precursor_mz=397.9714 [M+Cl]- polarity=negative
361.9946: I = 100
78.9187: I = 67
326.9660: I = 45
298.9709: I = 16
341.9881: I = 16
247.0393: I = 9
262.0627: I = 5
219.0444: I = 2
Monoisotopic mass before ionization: 363.0019. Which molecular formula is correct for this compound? C15H11BrFN3O2. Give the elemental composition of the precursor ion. C15H11BrClFN3O2-. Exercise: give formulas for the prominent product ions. 361.9946 C15H10BrFN3O2-; 341.9881 C15H9BrN3O2-; 262.0627 C15H8N3O2-; 247.0393 C14H5N3O2-; 78.9187 Br-. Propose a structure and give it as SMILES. O(C)c1cc2c(Nc3ccc(Br)cc3F)ncnc2cc1O. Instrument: Orbitrap ID-X. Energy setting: stepped or merged NCE 15/20/60.
